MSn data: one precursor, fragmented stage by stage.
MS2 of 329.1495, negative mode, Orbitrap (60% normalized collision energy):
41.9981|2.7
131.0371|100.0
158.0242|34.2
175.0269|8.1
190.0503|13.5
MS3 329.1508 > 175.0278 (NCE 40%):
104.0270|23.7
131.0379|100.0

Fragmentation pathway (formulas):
C18H21N2O4- -(C9H16NO)-> C9H5NO3-
ADDUCT: [M-H]-
FORMULA: C18H22N2O4
NAME: methyl 5-[3-(piperidin-4-yl)propanamido]-1-benzofuran-2-carboxylate
SMILES: COC(=O)c1cc2cc(NC(=O)CCC3CCNCC3)ccc2o1
